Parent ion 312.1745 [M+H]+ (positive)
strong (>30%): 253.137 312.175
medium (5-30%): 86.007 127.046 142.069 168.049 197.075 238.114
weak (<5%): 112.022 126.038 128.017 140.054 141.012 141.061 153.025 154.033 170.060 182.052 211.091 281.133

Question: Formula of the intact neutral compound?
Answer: C15H25N3O2S
Question: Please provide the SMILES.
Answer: CNC(=O)C(CC(C)C)NC(=O)c1cnc(C(C)(C)C)s1
Question: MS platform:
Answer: Bruker timsTOF Pro 2
Question: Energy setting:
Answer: stepped 20/40/60 eV
Question: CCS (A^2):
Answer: 185.8
